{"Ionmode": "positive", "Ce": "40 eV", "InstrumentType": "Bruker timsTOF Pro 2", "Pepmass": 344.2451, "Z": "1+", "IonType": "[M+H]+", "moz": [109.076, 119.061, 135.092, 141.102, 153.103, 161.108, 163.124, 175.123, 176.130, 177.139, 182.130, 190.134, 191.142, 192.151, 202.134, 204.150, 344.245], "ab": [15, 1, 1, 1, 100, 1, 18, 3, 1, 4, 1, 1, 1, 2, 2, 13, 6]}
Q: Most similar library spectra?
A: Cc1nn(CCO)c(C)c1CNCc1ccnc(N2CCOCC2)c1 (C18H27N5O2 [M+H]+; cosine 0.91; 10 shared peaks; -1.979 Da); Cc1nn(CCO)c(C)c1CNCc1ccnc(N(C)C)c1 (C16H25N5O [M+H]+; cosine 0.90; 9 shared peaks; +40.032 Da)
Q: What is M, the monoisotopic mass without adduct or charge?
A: 343.2372
Q: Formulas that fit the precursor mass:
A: C16H30FN5O2 (-1.5 ppm), C19H29N5O (+1.8 ppm), C17H34N3O2P (-3.0 ppm), C19H34FNOS (+9.6 ppm); 11 CHNOPSFCl formulas within 10 ppm
Q: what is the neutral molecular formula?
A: C19H29N5O
Q: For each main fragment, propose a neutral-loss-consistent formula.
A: 204.150 C12H18N3+, 177.139 C11H17N2+, 163.124 C10H15N2+, 153.103 C8H13N2O+, 109.076 C6H9N2+
Q: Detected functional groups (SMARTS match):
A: alcohol, secondary amine, pyridine, piperidine, pyrazole
Q: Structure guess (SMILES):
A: Cc1nn(CCO)c(C)c1CNCc1ccnc(N2CCCCC2)c1
